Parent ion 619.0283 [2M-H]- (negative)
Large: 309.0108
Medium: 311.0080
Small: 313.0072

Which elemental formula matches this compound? C13H11ClN2O3S. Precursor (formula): C26H21Cl2N4O6S2-. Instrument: Bruker timsTOF Pro 2. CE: 20 eV. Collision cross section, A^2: 242.6.
